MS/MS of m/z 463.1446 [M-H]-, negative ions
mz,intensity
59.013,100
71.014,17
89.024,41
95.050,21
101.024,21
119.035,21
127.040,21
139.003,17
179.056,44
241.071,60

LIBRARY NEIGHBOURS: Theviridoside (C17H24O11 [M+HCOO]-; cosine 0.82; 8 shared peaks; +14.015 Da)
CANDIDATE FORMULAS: C19H28O13 (-2.4 ppm), C20H31F2N2O2PS2 (-3.0 ppm), C13H26F2N6O8S (+3.9 ppm), C15H23F3N10S2 (+3.9 ppm), C12H25ClF3N10O2P (-4.6 ppm); 150 CHNOPSFCl formulas within 5 ppm
FORMULA: C19H28O13
FRAGMENTS: 241.071 C11H13O6-, 179.056 C6H11O6-, 127.040 C6H7O3-, 119.035 C4H7O4-, 101.024 C4H5O3-, 95.050 C6H7O-, 89.024 C3H5O3-, 59.013 C2H3O2-
CLASS: Lipids and lipid-like molecules > Prenol lipids > Terpene glycosides
SMILES: COC(=O)C1=COC(OC2OC(CO)C(O)C(O)C2O)C(C(C)OC(C)=O)C1CC(=O)O
NAME: Diderroside
MAIN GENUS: Calycophyllum
INSTRUMENT: Orbitrap ID-X
COLLISION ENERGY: stepped or merged NCE 15/20/60
